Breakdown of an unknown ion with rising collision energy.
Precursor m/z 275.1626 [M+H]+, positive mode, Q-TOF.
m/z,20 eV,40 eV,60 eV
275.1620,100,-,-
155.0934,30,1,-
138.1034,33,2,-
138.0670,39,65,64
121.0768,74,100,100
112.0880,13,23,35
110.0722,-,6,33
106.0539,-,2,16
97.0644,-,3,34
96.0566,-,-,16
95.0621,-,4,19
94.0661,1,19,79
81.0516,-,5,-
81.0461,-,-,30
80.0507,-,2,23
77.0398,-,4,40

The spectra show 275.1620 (C13H19N6O+) as the strongest signal at low energy, with 121.0768 (C7H9N2+) taking its place at high energy.
1. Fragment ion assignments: 155.0934 C6H11N4O+; 138.1034 C7H12N3+; 138.0670 C6H8N3O+; 121.0768 C7H9N2+; 112.0880 C5H10N3+; 110.0722 C5H8N3+; 106.0539 C6H6N2+; 96.0566 C4H6N3+
2. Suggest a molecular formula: C13H18N6O
3. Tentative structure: Cc1cc(NC(=O)NC2CCc3[nH]ncc3C2)nn1C
